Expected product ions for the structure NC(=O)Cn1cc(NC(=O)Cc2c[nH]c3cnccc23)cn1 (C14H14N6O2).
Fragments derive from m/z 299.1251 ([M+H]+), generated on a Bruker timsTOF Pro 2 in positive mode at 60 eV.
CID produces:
x <- c(77.039, 96.055, 104.050, 131.061, 159.056, 225.077, 254.105)
relInt <- c(22, 21, 99, 1000, 63, 20, 21)
